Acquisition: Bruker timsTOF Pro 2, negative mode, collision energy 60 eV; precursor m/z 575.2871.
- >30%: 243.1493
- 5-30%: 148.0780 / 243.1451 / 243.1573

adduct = [2M-H]-
neutral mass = 288.1474
formula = C16H20N2O3
fragments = 243.1493 C15H19N2O-, 148.0780 C9H10NO-
rdbe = 8
smiles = C(=O)(c1ccc(C(=O)O)c(C)n1)N(C)CC1CC=CCC1
